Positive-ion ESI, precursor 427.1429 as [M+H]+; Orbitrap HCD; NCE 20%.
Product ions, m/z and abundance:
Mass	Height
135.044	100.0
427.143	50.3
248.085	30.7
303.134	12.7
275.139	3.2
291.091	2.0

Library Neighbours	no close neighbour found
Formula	C21H22N4O4S
Fragments	275.139 C15H19N2O3+, 248.085 C12H14N3OS+, 135.044 C8H7O2+
Diagnostic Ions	135.044 = methylenedioxybenzyl or methoxybenzoyl
Smiles	O=C(CN1CCC(c2nc(-c3cccs3)no2)CC1)NCc1ccc2c(c1)OCO2
